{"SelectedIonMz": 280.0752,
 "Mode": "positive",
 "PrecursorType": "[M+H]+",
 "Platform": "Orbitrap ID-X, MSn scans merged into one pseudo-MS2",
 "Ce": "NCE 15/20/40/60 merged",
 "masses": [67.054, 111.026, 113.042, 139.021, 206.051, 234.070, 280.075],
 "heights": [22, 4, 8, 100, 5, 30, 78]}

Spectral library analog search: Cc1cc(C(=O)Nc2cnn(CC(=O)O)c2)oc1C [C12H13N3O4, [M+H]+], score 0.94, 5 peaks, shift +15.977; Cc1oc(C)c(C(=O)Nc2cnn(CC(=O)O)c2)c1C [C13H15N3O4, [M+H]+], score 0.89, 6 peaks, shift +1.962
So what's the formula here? C12H13N3O3S
Which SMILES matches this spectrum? s1c(C(=O)Nc2cnn(CC(=O)O)c2)cc(C)c1C
